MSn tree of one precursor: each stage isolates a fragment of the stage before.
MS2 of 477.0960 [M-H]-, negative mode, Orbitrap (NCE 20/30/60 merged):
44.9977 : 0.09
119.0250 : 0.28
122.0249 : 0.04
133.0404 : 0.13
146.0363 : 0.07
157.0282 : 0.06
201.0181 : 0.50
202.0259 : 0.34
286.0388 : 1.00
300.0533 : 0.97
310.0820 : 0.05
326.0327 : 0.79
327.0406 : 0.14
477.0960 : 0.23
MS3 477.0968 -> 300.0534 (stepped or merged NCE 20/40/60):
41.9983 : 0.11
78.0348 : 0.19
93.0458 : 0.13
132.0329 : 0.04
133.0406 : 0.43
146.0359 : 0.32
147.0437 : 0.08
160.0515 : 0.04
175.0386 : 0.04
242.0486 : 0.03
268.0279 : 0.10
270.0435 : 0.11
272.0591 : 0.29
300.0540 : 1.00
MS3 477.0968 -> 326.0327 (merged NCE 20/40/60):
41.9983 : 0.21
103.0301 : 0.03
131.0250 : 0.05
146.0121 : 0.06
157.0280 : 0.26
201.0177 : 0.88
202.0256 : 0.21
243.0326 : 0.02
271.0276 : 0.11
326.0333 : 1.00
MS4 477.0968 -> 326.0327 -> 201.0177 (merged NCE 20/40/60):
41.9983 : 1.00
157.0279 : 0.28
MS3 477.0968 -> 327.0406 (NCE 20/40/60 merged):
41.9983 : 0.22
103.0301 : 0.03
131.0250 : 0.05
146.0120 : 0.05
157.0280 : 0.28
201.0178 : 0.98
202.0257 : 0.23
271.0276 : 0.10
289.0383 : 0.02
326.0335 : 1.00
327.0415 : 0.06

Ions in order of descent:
C24H18ClN4O5- -(C9H7NO3)-> C15H11ClN3O2-
C24H18ClN4O5- -(C8H9NO2)-> C16H9ClN3O3- -(C7H6Cl)-> C9H3N3O3-
Best-fit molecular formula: C24H19ClN4O5. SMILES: O=C(Cn1c(=O)n(Cc2ccc(Cl)cc2)c(=O)c2ncccc21)Nc1ccc2c(c1)OCCO2.
